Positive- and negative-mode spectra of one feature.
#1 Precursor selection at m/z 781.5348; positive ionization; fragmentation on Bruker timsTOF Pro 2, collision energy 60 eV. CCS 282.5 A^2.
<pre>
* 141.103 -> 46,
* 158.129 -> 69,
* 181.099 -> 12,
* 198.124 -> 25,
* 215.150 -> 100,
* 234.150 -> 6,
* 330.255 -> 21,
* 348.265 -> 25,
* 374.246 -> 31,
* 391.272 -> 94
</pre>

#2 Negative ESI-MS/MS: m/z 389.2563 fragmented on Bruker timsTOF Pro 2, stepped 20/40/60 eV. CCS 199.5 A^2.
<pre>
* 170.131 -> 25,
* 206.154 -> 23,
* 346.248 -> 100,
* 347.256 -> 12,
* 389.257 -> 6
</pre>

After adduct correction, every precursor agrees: 390.2638 from 781.5348 as [2M+H]+, 390.2636 from 389.2563 as [M-H]-.
Formula	C21H34N4O3
Fragments	from the [M-H]- precursor, 347.256 C20H33N3O2-, 346.248 C20H32N3O2-, 206.154 C13H20NO-, 170.131 C8H16N3O-
Smiles	NC(=O)N1CCCC(CNC(=O)CNC(=O)CC23CC4CC(CC(C4)C2)C3)C1
